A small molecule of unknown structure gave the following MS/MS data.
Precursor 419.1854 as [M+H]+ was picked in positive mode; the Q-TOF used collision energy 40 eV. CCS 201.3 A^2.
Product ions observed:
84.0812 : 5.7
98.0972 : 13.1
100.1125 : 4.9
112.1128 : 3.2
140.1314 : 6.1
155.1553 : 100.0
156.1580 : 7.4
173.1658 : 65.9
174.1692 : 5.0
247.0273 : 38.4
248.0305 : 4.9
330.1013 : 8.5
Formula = C21H27ClN4O3
Smiles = CC1CN(C(=O)Nc2ccnc(Oc3ccccc3Cl)c2)CCN1CC(C)(C)O
